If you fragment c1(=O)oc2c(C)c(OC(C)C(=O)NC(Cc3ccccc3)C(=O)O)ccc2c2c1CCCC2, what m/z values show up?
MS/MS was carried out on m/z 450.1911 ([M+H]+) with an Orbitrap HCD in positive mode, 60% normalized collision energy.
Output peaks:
120.0803: 96 (C8H10N+)
129.0694: 23 (C10H9+)
146.0959: 30 (C10H12N+)
185.0957: 92 (C13H13O+)
201.0905: 20 (C13H13O2+)
229.1219: 42 (C15H17O2+)
231.1011: 100 (C14H15O3+)
257.1166: 32 (C16H17O3+)
